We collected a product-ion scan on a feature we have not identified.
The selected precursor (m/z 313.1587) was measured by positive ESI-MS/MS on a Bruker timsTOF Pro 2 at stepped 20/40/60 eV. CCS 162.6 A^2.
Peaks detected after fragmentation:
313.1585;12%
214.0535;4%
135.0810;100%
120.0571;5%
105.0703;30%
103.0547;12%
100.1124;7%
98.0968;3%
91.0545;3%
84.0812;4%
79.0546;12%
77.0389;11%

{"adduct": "[M+H]+", "formula": "C15H24N2O3S", "smiles": "COc1ccccc1CCNS(=O)(=O)N1CCCCC1C", "name": "N-[2-(2-methoxyphenyl)ethyl]-2-methylpiperidine-1-sulfonamide"}
